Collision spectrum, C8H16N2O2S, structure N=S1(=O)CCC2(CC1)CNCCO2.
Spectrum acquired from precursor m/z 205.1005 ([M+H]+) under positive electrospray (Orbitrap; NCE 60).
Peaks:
strong (>30%): 44.0493 45.0333 56.0492 67.0538 68.0491 79.0538 80.0491 81.0694 82.0647 94.0647 108.0803 112.0752
medium (5-30%): 41.0384 42.0337 55.0539 65.0382 93.0569 95.0487 96.0803 110.0960
